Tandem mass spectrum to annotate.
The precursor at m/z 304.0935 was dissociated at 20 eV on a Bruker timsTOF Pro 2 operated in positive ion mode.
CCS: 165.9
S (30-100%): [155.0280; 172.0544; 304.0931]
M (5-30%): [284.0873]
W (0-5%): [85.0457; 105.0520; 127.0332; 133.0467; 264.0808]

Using [M+H]+, the arithmetic 304.0935 - 1.0073 gives 303.0862 Da for M.
The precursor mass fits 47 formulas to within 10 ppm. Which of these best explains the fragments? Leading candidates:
C10H20F2NO3PS -2.4 ppm, 100%
C12H15F2N3O2S +3.0 ppm, 100%
C10H17F3NO4P +4.9 ppm, 100%
C7H16ClF2N7S +5.9 ppm, 100%
C13H16F2NO3P +8.7 ppm, 100%
Fragment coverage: C12H15F2N3O2S equals C10H17F3NO4P. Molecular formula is C12H15F2N3O2S (+3.0 ppm, RDBE 6).
Going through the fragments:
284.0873 C12H15FN3O2S+, loss of hydrogen fluoride (FH)
172.0544 C6H10N3OS+, loss of C6H6F2O
133.0467 C6H7F2O+, loss of C6H9N3OS
Proposed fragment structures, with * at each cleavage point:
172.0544 *NCc1nc(C)c(C(N)=O)s1
133.0467 *C(=O)CC1CC(F)(F)C1
Identification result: 2-{[2-(3,3-difluorocyclobutyl)acetamido]methyl}-4-methyl-1,3-thiazole-5-carboxamide (C12H15F2N3O2S) with SMILES Cc1nc(CNC(=O)CC2CC(F)(F)C2)sc1C(N)=O.
